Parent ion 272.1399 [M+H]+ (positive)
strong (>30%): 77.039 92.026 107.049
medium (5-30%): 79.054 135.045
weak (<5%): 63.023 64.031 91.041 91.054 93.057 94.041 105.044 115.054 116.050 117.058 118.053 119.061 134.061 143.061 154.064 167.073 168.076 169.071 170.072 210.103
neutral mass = 271.1321
formula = C15H17N3O2
fragments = 210.103 C13H12N3+; 135.045 C8H7O2+; 107.049 C7H7O+; 92.026 C4H2N3+; 91.054 C7H7+; 79.054 C6H7+; 77.039 C6H5+; 63.023 C5H3+
smiles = COc1cccc(C(=O)Nc2[nH]nc(C3CC3)c2C)c1
instrument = Bruker timsTOF Pro 2
collision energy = 60 eV
ccs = 167.4
